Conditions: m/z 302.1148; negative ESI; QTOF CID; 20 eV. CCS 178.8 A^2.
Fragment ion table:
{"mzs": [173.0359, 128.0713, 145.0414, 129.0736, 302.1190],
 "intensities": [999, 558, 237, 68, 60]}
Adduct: [M-H]-
Formula: C15H17N3O4
Name: 1-[2-(2-oxo-2,3-dihydro-1H-1,3-benzodiazol-1-yl)acetyl]piperidine-2-carboxylic acid
Smiles: O=C(O)C1CCCCN1C(=O)Cn1c(=O)[nH]c2ccccc21
